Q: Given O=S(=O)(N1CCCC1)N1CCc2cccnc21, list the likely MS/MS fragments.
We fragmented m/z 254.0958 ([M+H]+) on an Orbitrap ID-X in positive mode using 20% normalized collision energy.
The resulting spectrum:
{119.0601:2|120.0679:9|121.0756:9|254.0958:100}
